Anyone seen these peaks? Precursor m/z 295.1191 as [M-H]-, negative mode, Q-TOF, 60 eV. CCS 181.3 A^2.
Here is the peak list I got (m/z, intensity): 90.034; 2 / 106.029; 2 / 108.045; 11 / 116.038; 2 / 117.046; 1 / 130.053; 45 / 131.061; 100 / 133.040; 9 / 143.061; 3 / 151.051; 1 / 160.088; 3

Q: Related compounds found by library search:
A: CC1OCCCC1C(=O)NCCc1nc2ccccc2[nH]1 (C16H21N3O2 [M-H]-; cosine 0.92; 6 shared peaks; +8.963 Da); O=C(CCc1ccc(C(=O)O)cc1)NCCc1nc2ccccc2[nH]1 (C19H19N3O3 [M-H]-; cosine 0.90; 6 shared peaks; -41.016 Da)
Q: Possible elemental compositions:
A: C8H20N6O4S (-1.0 ppm), C13H20ClF3N2 (-1.1 ppm), C16H16N4O2 (-3.2 ppm); 29 CHNOPSFCl formulas within 10 ppm
Q: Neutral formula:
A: C16H16N4O2
Q: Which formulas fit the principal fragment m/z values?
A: 131.061 C8H7N2-; 130.053 C8H6N2-; 108.045 C6H6NO-
Q: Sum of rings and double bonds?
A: 11
Q: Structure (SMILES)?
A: Cc1ccc(C(=O)NCCc2nc3ccccc3[nH]2)c(=O)[nH]1
